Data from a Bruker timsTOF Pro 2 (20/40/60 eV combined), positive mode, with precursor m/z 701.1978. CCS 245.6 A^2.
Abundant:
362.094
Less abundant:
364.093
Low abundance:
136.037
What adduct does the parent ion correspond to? [2M+Na]+
exact_mass_neutral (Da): 339.1041
What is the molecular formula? C18H17N3O2S
Present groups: amide, benzene ring, thiazole
SMILES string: O=C(C)NC(C)C(=O)Nc1nc(-c2cccc3ccccc23)cs1
